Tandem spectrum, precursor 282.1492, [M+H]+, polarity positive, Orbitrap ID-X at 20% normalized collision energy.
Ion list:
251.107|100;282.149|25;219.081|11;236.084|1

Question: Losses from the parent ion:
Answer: CH5N (methylamine) to 251.107
Question: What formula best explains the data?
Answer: C18H19NO2
Question: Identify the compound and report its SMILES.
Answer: COc1cc2c3c(c1O)-c1ccccc1CC3N(C)CC2
Question: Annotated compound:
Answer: (-)-Lirinidine
